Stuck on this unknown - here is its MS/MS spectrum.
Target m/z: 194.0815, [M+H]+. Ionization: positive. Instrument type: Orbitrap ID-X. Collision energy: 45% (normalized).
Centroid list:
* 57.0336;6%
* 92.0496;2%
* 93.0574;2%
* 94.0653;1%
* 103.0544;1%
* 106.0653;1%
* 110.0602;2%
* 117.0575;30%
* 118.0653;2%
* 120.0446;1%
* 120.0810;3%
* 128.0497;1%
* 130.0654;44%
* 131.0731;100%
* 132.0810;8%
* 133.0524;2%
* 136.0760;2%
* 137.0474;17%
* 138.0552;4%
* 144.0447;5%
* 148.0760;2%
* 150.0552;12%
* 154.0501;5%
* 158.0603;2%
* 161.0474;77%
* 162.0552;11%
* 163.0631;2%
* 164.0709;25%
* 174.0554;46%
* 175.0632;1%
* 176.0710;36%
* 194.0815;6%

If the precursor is [M+H]+, then M = 194.0815 - 1.0073 = 193.0742 Da.
Formula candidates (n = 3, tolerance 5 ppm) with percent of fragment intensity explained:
C10H11NO3 +1.7 ppm, 88%
C8H13F2NS +2.8 ppm, 2%
C7H12FNO4 -4.2 ppm, 1%
C10H11NO3 explains m/z 131.0731 as C9H9N+, a fragment for which C8H13F2NS has no subformula.
Record: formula C10H11NO3; mass accuracy +1.7 ppm; RDBE 6; chosen by fragment support.
Reading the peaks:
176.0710 C10H10NO2+, loss of water (H2O)
164.0709 C9H10NO2+, loss of formaldehyde (CH2O)
162.0552 C9H8NO2+, loss of CH4O
161.0474 C9H7NO2+, loss of CH5O
150.0552 C8H8NO2+, loss of C2H4O
137.0474 C7H7NO2+, loss of C3H5O
131.0731 C9H9N+, loss of CH3O3
130.0654 C9H8N+, loss of CH4O3
117.0575 C8H7N+, loss of C2H5O3
Verdict: O=C(O)c1ccnc(C2CCCO2)c1 (formula C10H11NO3).
